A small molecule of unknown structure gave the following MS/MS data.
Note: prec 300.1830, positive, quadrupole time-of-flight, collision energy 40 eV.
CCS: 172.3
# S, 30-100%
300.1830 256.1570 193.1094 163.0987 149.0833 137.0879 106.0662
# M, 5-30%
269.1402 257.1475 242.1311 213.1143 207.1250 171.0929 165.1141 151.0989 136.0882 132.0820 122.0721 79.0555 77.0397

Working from [M+H]+: M = 300.1830 - 1.0073 = 299.1757 Da.
How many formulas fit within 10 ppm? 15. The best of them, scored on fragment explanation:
C13H22FN5O2 -0.1 ppm, 80%
C14H26N3O2P -1.8 ppm, 57%
C16H21N5O +3.7 ppm, 88%
C13H25N5OS -7.5 ppm, 81%
C15H25NO5 +8.2 ppm, 58%
The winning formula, C16H21N5O, shows a +3.7 ppm deviation and RDBE 9.
Fragments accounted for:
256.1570 C14H18N5+, loss of C2H4O
193.1094 C9H13N4O+, loss of C7H9N
163.0987 C8H11N4+, loss of C8H11NO
149.0833 C7H9N4+, loss of C9H13NO
106.0662 C7H8N+, loss of C9H14N4O
Portions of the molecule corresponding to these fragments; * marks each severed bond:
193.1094 *N(C)c1ccnc(N2CCOCC2)n1
106.0662 *Cc1cccc(C)n1
So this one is N-methyl-N-[(6-methylpyridin-2-yl)methyl]-2-(morpholin-4-yl)pyrimidin-4-amine, C16H21N5O, with SMILES Cc1cccc(CN(C)c2ccnc(N3CCOCC3)n2)n1.
